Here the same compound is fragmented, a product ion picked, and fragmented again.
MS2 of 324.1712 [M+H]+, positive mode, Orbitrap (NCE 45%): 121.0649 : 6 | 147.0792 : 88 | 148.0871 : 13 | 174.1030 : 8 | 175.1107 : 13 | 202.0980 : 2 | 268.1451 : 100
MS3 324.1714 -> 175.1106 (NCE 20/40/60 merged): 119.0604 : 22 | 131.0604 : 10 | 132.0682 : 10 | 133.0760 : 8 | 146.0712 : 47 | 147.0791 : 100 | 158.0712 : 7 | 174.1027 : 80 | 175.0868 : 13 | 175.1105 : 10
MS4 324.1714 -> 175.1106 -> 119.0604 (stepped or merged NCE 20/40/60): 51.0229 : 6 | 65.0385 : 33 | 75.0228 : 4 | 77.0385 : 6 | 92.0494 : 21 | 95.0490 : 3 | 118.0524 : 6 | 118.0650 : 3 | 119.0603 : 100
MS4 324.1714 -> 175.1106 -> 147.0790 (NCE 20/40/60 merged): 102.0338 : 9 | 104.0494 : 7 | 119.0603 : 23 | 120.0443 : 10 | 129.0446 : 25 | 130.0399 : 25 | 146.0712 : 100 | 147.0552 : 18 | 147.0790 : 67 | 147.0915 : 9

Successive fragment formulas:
C19H22N3O2+ -(C9H9O2)-> C10H13N3+ -(C2H4)-> C8H9N3+
1. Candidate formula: C19H21N3O2
2. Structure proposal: CCC(=O)N=c1n(C)c2ccccc2n1CCOc1ccccc1
